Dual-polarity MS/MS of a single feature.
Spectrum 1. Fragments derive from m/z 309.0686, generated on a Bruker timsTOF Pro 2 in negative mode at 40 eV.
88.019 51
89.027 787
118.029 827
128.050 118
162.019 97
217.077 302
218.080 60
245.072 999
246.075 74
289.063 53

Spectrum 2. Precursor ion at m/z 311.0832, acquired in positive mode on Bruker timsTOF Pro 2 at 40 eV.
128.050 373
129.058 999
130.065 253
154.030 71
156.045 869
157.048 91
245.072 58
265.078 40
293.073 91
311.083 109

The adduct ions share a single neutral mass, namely 310.0759 from 309.0686 as [M-H]-; 310.0759 from 311.0832 as [M+H]+.
{"formula": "C17H11FN2O3", "fragments": "from the [M+H]+ precursor, 293.073 C17H10FN2O2+, 265.078 C16H10FN2O+, 156.045 C10H6NO+, 154.030 C7H5FNO2+, 128.050 C9H6N+", "smiles": "c12ccc(C(=O)Nc3cc(C(=O)O)ccc3F)cc1cccn2"}
